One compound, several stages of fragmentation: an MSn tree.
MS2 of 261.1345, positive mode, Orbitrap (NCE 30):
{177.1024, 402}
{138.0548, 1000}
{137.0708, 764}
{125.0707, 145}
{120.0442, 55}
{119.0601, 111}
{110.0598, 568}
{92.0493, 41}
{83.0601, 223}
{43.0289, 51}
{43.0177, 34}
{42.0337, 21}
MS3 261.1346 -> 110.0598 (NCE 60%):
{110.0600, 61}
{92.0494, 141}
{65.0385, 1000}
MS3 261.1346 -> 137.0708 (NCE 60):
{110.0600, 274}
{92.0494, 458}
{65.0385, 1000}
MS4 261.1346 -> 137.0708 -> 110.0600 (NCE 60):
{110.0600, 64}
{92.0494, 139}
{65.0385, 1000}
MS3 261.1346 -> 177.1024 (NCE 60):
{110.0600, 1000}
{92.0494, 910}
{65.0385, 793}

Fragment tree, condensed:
C13H17N4O2+ -(C7H9N3O)-> C6H8NO+
C13H17N4O2+ -(C6H8N2O)-> C7H9N2O+ -(CHN)-> C6H8NO+
C13H17N4O2+ -(C3H4N2O)-> C10H13N2O+
ADDUCT: [M+H]+
FORMULA: C13H16N4O2
SMILES: Cc1cccc(C(=O)NC(C)(C)c2noc(C)n2)n1
